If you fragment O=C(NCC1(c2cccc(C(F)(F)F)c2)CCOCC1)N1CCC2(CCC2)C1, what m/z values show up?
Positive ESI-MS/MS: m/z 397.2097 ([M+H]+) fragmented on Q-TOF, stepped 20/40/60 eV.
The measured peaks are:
strong (>30%): 95.086 [C7H11+] 138.092 [C8H12NO+] 397.211 [C21H28F3N2O2+]
medium (5-30%): 67.055 [C5H7+] 81.070 [C6H9+] 93.070 [C7H9+] 109.065 [C7H9O+] 112.113 [C7H14N+]
